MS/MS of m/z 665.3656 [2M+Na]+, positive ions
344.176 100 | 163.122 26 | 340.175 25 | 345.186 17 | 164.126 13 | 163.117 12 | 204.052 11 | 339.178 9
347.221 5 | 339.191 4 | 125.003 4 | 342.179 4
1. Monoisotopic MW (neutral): 321.1875
2. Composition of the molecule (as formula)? C17H27N3OS
3. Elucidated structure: Cc1ccc(CC(C)NC(=O)N2CCC(N3CCCC3)C2)s1
4. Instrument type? Bruker timsTOF Pro 2
5. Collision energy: 60 eV
6. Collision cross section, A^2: 257.0
